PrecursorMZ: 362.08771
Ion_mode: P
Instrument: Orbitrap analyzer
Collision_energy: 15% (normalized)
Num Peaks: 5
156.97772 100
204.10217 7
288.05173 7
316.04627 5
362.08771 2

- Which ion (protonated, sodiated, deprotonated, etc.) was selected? [M+H]+
- Which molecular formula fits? C18H19NO3S2
- The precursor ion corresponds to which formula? C18H20NO3S2+
- Write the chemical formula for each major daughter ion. 316.04627 C16H14NO2S2+; 288.05173 C15H14NOS2+; 204.10217 C12H14NO2+; 156.97772 C6H5OS2+
- So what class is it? Amino acids, peptides, and analogues
- Please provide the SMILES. CCOC(=O)C1Cc2ccccc2CN1C(=O)c1ccc(SC)s1
